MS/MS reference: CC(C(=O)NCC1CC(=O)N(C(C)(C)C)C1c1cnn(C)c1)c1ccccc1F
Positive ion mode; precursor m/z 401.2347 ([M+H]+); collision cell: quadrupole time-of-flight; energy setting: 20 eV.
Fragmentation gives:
161.0711 ... 2; 166.0979 ... 12; 178.0980 ... 99; 222.1604 ... 27; 234.1606 ... 100;
263.1191 ... 2; 345.1714 ... 4; 401.2346 ... 18
CCS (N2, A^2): 195.5
